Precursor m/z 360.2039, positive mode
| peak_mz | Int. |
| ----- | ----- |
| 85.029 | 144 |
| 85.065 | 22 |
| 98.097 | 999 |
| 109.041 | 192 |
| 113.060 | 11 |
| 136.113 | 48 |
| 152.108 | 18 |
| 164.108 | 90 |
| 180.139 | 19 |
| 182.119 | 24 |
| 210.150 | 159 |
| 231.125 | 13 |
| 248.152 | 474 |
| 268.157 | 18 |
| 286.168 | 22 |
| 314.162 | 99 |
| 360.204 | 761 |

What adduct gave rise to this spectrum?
[M+H]+
Neutral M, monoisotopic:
359.1957
Formula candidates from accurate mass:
C13H28F3N5OS (-0.1 ppm), C15H32ClF2N3S (-2.0 ppm), C18H25N5O3 (+2.5 ppm), C14H30FNO8 (+3.0 ppm), C15H29N5O3S (-6.9 ppm); 39 CHNOPSFCl formulas within 10 ppm
Give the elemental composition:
C18H25N5O3
Peak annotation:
248.152 C12H18N5O+; 109.041 C5H5N2O+; 98.097 C6H12N+
Structure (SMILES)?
c1nn(C)cc1-c1nc(C2CCCCCN2C(=O)C2CC2OCC)no1
What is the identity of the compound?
1-(2-ethoxycyclopropanecarbonyl)-2-[5-(1-methyl-1H-pyrazol-4-yl)-1,2,4-oxadiazol-3-yl]azepane
Instrument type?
Bruker timsTOF Pro 2
CE:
stepped 20/40/60 eV
Collision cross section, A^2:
190.0
